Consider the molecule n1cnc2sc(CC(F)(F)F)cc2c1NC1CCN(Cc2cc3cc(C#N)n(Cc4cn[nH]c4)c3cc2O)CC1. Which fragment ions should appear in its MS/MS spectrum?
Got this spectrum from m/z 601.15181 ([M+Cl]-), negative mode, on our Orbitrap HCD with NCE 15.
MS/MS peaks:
{"mz": 445.12512, "int": 30}[C23H18FN6OS-] {"mz": 465.12607, "int": 30} {"mz": 485.13599, "int": 184} {"mz": 525.15991, "int": 104}[C27H22FN8OS-] {"mz": 545.16681, "int": 450}[C27H23F2N8OS-] {"mz": 565.17334, "int": 999}[C27H24F3N8OS-] {"mz": 601.14789, "int": 66}
